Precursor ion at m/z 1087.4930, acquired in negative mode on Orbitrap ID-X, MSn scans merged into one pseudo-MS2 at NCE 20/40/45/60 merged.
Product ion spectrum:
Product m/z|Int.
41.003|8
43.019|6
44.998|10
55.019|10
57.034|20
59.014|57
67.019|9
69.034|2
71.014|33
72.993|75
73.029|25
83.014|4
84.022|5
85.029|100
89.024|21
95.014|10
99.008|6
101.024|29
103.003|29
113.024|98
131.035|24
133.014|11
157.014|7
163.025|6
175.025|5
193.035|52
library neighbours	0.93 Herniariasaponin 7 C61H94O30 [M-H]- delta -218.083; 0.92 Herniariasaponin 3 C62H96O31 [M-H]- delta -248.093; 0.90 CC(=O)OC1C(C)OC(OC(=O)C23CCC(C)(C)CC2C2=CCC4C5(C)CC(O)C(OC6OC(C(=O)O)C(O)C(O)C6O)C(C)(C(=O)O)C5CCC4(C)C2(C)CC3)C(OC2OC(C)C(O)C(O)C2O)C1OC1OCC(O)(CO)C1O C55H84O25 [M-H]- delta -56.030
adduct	[M-H]-
formula	C52H80O24
fragments	113.024 C5H5O3-, 85.029 C4H5O2-, 72.993 C2HO3-
diagnostic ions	113.024 = hexuronic-acid or hexose ring fragment, 59.014 = acetate or sugar cross-ring ion
smiles	CC1OC(OC2C(OC(=O)C34CCC(C)(C)CC3C3=CCC5C6(C)CC(O)C(OC7OC(C(=O)O)C(O)C(O)C7O)C(C)(C(=O)O)C6CCC5(C)C3(C)CC4)OCC(O)C2O)C(O)C(O)C1OC1OCC(O)C(O)C1O
name	3-GluA-28-Xyl(1-4)Rha(1-2)Ara Medicagenic acid (NMR)
main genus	Medicago
